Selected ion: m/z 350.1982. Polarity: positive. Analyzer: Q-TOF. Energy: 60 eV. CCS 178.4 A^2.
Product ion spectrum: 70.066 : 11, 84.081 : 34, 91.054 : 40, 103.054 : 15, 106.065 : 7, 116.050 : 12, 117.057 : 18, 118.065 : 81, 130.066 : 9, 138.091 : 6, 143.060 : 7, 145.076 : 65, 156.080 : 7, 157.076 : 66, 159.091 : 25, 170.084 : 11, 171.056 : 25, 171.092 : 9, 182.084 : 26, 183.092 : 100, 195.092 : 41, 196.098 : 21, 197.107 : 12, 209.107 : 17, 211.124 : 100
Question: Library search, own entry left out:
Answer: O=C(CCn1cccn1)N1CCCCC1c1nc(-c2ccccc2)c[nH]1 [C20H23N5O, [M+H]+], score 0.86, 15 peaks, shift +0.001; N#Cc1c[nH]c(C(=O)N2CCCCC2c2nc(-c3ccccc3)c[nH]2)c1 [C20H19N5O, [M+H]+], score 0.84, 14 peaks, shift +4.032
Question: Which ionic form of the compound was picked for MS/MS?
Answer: [M+H]+
Question: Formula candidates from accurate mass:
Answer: C17H24FN5O2 (-1.4 ppm), C20H23N5O (+1.9 ppm), C16H31NO5S (-3.9 ppm); 29 CHNOPSFCl formulas within 10 ppm
Question: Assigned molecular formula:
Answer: C20H23N5O
Question: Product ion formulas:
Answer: 211.124 C14H15N2+; 195.092 C13H11N2+; 183.092 C12H11N2+; 182.084 C12H10N2+; 157.076 C10H9N2+; 145.076 C9H9N2+; 118.065 C8H8N+; 84.081 C5H10N+
Question: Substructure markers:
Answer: 84.081 = tetrahydropyridinium (piperidine type)
Question: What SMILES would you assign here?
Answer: [nH]1cc(-c2ccccc2)nc1C1CCCCN1C(=O)CCn1ccnc1
